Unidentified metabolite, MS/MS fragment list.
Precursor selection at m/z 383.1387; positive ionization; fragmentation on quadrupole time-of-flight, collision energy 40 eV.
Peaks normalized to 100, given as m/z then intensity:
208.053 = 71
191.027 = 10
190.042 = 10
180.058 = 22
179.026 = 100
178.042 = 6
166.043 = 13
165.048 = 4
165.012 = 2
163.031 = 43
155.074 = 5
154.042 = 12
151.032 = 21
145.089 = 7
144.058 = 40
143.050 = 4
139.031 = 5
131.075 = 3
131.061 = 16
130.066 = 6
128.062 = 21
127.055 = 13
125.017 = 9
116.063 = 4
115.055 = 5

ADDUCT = [M+H]+
FRAGMENTS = 208.053 C11H11ClNO+, 180.058 C10H11ClN+, 179.026 C10H8ClO+, 163.031 C10H8Cl+, 151.032 C9H8Cl+
FORMULA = C19H19ClN6O
RDBE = 13
SMILES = O=C(NCc1nnnn1-c1ccccc1)C1CNCC1c1ccc(Cl)cc1
